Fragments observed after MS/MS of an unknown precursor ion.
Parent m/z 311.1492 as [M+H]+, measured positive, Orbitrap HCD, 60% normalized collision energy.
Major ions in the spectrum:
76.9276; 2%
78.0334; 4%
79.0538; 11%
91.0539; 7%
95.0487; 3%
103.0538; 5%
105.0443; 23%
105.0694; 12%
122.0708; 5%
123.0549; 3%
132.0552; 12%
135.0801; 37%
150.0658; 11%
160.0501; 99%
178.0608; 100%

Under [M+H]+, neutral M equals 311.1492 - 1.0073 = 310.1419 Da.
Within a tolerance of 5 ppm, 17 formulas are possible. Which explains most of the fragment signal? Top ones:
C12H19ClN8 -0.6 ppm, 68%
C10H15FN10O +1.6 ppm, 69%
C17H18N4O2 -3.4 ppm, 99%
The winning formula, C17H18N4O2, shows a -3.4 ppm deviation and RDBE 11.
Fragment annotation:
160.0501 C8H6N3O+, loss of C9H13NO
135.0801 C9H11O+, loss of C8H8N4O
132.0552 C7H6N3+, loss of C10H13NO2
105.0694 C8H9+, loss of C9H10N4O2
103.0538 C8H7+, loss of C9H12N4O2
91.0539 C7H7+, loss of C10H12N4O2; benzyl/tropylium
79.0538 C6H7+, loss of C11H12N4O2
Conclusion: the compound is C(=O)(NCc1cc(C)cc(OC)c1)c1cnn2ccc(C)nc12, formula C17H18N4O2.
